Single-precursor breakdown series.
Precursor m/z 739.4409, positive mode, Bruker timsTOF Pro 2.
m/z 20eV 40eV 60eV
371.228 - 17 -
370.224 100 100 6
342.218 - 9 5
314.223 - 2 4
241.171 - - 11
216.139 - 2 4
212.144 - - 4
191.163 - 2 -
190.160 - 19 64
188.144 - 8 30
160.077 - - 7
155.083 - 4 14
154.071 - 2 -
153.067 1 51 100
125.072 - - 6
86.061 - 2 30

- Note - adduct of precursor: [2M+H]+
- Interpreted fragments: 370.224 C20H28N5O2+; 190.160 C13H20N+; 188.144 C13H18N+; 86.061 C4H8NO+
- Predicted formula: C20H27N5O2
- Give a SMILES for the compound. CN(C)C(=O)Cn1cc(C(=O)N2CCc3ccc(C(C)(C)C)cc3C2)nn1
